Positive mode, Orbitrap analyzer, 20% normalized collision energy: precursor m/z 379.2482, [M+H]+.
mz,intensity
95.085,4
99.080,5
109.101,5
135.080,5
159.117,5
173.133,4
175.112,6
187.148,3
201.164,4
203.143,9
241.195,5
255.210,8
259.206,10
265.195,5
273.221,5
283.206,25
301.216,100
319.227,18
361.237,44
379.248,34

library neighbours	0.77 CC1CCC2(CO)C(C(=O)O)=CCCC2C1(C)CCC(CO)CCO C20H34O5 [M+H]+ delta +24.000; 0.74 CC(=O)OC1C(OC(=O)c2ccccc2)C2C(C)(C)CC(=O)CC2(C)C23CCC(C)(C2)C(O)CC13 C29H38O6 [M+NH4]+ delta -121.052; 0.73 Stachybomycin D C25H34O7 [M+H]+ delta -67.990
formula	C22H34O5
fragments	361.237 C22H33O4+; 301.216 C20H29O2+; 283.206 C20H27O+
class	Prenol lipids / Diterpenoids
name	5-[5-(acetyloxymethyl)-1,2,4a-trimethyl-7-oxo-3,4,8,8a-tetrahydro-2H-naphthalen-1-yl]-3-methylpentanoic acid
smiles	CC(=O)OCC1=CC(=O)CC2C1(C)CCC(C)C2(C)CCC(C)CC(=O)O
